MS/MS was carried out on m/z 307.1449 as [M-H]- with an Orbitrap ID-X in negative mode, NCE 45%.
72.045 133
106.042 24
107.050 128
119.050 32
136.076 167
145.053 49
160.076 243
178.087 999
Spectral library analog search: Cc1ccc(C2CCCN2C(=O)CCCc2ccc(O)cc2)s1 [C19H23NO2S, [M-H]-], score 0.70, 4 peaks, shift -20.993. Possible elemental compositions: C19H20N2O2 (-1.0 ppm), C11H24N4O4S (+1.1 ppm), C11H22ClFN6O (-1.9 ppm), C14H23F3N2S (-4.0 ppm); 14 CHNOPSFCl formulas within 5 ppm. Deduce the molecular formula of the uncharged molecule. C19H20N2O2. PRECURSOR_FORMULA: C19H19N2O2-. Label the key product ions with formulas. 178.087 C10H12NO2-; 160.076 C10H10NO-; 136.076 C8H10NO-; 107.050 C7H7O-; 72.045 C3H6NO-. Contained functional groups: amide; phenol; benzene ring; indole. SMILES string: CN(Cc1cccc(O)c1)C(=O)CCc1c[nH]c2ccccc12.
